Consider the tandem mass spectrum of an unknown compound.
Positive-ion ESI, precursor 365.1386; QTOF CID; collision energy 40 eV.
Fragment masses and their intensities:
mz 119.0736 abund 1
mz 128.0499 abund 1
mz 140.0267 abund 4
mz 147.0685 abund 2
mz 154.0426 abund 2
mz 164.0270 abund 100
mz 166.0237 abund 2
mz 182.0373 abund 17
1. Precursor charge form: [M+H]+
2. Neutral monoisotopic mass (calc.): 364.1302
3. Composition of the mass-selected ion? C17H22ClN4O3+
4. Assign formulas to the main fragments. 182.0373 C9H9ClNO+, 164.0270 C9H7ClN+, 140.0267 C7H7ClN+
5. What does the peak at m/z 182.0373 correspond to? C9H9ClNO+
6. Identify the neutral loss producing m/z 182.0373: C8H13N3O2
7. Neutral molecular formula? C17H21ClN4O3
8. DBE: 9
9. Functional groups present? amide; methoxy; aniline nitrogen; benzene ring; pyrrolidine; aryl chloride
10. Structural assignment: CCNc1ccc(Cl)cc1C(=O)N1CC(OC)CC1c1nc(C)no1
